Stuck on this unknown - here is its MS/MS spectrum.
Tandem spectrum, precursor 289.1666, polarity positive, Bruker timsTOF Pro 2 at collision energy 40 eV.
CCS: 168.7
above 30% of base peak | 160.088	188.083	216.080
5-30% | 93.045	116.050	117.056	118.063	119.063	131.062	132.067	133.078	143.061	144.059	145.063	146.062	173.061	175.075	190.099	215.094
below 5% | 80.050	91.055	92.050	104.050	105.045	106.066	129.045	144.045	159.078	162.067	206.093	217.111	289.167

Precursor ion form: [M+H]+
Which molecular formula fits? C15H20N4O2
Key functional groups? amide, pyridine, pyrazole
Write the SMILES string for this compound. CCN(CC)C(=O)c1cc(C2CC2)nc2c1c(=O)[nH]n2C
